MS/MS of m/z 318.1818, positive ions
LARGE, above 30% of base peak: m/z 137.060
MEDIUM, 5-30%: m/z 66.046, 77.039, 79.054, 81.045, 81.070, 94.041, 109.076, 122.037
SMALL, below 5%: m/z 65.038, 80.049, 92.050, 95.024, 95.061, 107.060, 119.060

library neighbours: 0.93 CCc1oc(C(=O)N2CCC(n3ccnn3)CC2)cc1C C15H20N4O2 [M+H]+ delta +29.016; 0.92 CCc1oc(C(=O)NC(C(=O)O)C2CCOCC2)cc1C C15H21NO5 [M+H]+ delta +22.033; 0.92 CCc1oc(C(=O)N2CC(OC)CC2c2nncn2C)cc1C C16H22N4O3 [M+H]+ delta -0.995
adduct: [M+H]+
neutral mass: 317.1739
formula: C17H23N3O3
rdbe: 8
smiles: CCc1oc(C(=O)NC2CCOC2c2cnn(CC)c2)cc1C
instrument: Bruker timsTOF Pro 2
collision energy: 60 eV
ccs: 185.6
